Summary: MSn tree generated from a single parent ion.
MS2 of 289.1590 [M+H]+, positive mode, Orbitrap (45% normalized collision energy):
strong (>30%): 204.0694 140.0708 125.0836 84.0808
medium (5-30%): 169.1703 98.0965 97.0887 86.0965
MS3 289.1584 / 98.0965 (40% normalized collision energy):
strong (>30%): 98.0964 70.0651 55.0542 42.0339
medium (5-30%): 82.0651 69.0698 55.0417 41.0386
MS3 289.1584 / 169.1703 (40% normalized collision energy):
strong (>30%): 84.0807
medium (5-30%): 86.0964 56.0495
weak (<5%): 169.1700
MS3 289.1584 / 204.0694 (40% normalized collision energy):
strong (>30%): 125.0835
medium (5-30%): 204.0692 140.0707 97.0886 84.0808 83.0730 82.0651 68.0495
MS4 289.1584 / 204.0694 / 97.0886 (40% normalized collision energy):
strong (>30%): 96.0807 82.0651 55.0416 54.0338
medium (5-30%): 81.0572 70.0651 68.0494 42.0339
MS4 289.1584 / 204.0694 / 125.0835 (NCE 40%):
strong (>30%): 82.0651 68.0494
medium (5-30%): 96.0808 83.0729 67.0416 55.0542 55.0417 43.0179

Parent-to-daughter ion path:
C13H25N2O3S+, minus C7H13NO3S gives C6H12N+
C13H25N2O3S+, minus C3H4O3S gives C10H21N2+
C13H25N2O3S+, minus C5H11N gives C8H14NO3S+, minus C2H3O3S gives C6H11N+
C13H25N2O3S+, minus C5H11N gives C8H14NO3S+, minus CH3O2S gives C7H11NO+
Neutral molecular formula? C13H24N2O3S. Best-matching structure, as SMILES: CS(=O)(=O)CC(=O)N1CCCC1CN1CCCCC1.
